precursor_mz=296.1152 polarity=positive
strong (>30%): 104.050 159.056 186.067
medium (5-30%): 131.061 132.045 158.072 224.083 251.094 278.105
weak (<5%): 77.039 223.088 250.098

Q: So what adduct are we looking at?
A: [M+H]+
Q: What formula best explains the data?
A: C15H13N5O2
Q: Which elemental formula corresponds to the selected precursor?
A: C15H14N5O2+
Q: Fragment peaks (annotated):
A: 278.105 C15H12N5O+; 186.067 C10H8N3O+; 104.050 C7H6N+
Q: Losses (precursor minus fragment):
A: H2O (water) to 278.105
Q: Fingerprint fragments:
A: 77.039 = phenyl
Q: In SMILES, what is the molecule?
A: Cc1cc(C(=O)Nc2cnccc2O)ccc1-n1cncn1
Q: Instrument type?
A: Bruker timsTOF Pro 2
Q: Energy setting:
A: 40 eV
Q: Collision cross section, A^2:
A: 176.5
